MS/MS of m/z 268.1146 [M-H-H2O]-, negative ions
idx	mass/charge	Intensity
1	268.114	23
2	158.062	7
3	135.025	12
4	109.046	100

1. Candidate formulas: C17H18FNO2 (+1.0 ppm), C8H21N3O8 (-1.5 ppm), C12H21N3O3S (+7.2 ppm), C10H23FNO5P (+9.2 ppm); 24 CHNOPSFCl formulas within 10 ppm
2. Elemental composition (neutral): C17H18FNO2
3. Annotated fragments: 158.062 C10H8NO-; 135.025 C8H4FO-; 109.046 C7H6F-
4. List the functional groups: amide, alcohol, benzene ring, aryl fluoride
5. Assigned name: 2-(4-fluorophenyl)-N-(2-hydroxy-3-phenylpropyl)acetamide
6. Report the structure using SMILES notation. O=C(Cc1ccc(F)cc1)NCC(O)Cc1ccccc1
7. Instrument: Bruker timsTOF Pro 2
8. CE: 20/40 eV combined
9. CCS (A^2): 168.4
